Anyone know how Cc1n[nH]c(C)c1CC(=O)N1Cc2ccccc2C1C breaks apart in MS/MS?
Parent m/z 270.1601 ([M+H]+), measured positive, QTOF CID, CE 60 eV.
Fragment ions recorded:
**ABUNDANT (over 30%)** 115.0547, 91.0546, 109.0764
**LESS ABUNDANT (5 to 30%)** 117.0701, 68.0499, 69.0573, 117.0584
**LOW ABUNDANCE (up to 5%)** 89.0396, 82.0654, 130.0667, 65.0390, 80.0499
Collision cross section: 172.2
